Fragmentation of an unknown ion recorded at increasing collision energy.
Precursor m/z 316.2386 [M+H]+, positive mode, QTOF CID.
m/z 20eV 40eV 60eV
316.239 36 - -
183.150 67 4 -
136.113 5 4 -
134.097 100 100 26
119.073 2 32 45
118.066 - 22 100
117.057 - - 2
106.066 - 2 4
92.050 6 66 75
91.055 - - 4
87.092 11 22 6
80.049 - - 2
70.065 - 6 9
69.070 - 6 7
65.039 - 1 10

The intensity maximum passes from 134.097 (C9H12N+) at low energy to 118.066 (C8H8N+) at high energy.
formula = C19H29N3O
smiles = CCCC(NC1CCN(C(=O)C2CCCC2)C1)c1cccnc1
